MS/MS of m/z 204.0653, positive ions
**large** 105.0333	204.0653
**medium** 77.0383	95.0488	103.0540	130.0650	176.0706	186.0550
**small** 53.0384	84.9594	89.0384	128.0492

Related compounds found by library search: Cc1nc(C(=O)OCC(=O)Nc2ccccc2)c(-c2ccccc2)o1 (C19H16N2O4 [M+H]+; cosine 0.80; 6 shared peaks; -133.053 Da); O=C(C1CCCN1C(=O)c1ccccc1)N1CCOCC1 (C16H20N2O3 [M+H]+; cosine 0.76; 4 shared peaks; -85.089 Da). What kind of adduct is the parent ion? [M+H]+. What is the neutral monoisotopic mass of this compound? 203.0582. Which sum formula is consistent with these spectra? C11H9NO3. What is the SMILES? c1ccccc1-c1oc(C)nc1C(=O)O. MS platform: Orbitrap ID-X. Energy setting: NCE 20/45/60 merged.
